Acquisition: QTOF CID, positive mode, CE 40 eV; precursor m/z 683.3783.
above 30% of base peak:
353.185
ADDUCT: [2M+Na]+
NEUTRAL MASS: 330.1943
FORMULA: C19H26N2O3
RDBE: 8
